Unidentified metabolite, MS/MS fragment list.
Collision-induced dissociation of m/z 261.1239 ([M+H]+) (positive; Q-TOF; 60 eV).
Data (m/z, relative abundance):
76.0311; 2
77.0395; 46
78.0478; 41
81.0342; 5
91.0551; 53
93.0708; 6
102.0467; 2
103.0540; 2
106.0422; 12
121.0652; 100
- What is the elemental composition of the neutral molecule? C14H16N2O3
- Structural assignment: c1(OC)ccc(CNC(=O)NCc2ccco2)cc1
- Which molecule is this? 3-[(furan-2-yl)methyl]-1-[(4-methoxyphenyl)methyl]urea
